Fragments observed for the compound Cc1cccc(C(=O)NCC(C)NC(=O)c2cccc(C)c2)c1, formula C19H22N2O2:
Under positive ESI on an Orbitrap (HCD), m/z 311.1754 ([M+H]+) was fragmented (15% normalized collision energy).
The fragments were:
[311.1751, 44] [293.1647, 6] [176.1069, 30] [175.1229, 100] [119.0490, 16] [58.0650, 5]
